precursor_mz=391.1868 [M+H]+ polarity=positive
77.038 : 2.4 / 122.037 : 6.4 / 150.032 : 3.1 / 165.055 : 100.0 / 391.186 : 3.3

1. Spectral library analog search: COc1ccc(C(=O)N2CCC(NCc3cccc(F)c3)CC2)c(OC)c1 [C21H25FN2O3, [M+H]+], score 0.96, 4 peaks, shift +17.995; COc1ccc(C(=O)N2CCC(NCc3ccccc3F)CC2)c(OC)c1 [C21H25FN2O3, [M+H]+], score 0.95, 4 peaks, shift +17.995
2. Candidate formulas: C20H26N2O6 (+1.1 ppm), C19H31ClO6 (-3.6 ppm), C11H25F3N8O2S (+5.6 ppm), C13H26F4N6OS (-7.6 ppm), C10H30N8O4S2 (-9.3 ppm); 102 CHNOPSFCl formulas within 10 ppm
3. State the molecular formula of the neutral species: C20H26N2O6
4. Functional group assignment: carboxylic acid, amide, methoxy, benzene ring, piperidine
5. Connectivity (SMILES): C1CN(C(=O)c2ccc(OC)cc2OC)CCC1NC(=O)C1(C(=O)O)CCC1
6. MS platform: Bruker timsTOF Pro 2
7. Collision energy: 20/40/60 eV combined
8. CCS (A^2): 199.6
